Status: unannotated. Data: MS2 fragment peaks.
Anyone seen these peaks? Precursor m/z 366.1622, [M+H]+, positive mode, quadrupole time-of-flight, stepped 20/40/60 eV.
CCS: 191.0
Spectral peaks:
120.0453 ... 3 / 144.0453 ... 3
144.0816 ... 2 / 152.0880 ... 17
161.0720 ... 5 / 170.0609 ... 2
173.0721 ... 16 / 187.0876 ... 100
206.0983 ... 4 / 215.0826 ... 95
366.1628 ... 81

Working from [M+H]+: M = 366.1622 - 1.0073 = 365.1549 Da.
Candidates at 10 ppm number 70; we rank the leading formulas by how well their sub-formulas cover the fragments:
C18H21F2N3O3 -0.5 ppm, 100%
C21H20FN3O2 +2.7 ppm, 100%
C13H19N9O4 -2.9 ppm, 100%
Fragment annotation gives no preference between C21H20FN3O2 and C13H19N9O4; C21H20FN3O2 is the formula (+2.7 ppm, RDBE 13).
Key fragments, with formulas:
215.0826 C12H11N2O2+, loss of C9H10FN
206.0983 C12H13FNO+, loss of C9H8N2O
152.0880 C9H11FN+, loss of C12H10N2O2
It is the C21H20FN3O2 compound drawn as O=C(CCCc1nc2ccccc2c(=O)[nH]1)N1CCc2cc(F)ccc2C1.
